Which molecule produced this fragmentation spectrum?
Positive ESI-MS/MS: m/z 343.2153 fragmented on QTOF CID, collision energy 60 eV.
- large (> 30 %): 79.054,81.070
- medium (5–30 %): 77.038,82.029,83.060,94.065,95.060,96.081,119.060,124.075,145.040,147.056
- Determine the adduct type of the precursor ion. [M+H]+
- What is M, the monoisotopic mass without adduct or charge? 342.2056
- Parent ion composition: C19H27N4O2+
- Assigned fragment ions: 147.056 C8H7N2O+, 124.075 C7H10NO+, 96.081 C6H10N+, 95.060 C5H7N2+, 83.060 C4H7N2+, 81.070 C6H9+, 79.054 C6H7+, 77.038 C6H5+
- Propose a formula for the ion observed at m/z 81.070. C6H9+
- Proposed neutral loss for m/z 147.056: C11H20N2O
- Which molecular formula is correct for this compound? C19H26N4O2
- Rings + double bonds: 9
- Which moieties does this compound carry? amide; lactam; pyrazole
- Tentative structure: CC1=CCCN(C(=O)C2CCC(=O)N(C3CC3)C2c2ccnn2C)C1
